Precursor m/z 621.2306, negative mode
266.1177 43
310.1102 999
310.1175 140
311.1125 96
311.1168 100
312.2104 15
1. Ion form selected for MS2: [2M-H]-
2. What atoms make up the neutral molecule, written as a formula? C15H21NO4S
3. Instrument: Bruker timsTOF Pro 2
4. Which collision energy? 20 eV
5. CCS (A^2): 242.0
